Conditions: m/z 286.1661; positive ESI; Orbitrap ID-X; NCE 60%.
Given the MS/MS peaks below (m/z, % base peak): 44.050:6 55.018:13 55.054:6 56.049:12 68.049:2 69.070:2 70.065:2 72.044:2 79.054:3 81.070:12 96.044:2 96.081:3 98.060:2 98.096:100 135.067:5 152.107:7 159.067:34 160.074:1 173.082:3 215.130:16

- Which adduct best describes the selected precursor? [M+H]+
- What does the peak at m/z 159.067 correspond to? C8H7N4+
- Precursor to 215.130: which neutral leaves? C3H5NO
- What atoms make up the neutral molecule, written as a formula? C15H19N5O
- Degrees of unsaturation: 9
- What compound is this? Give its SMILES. [nH]1ccc2c(NC3CCC(C)N(C(=O)C=C)C3)ncnc12
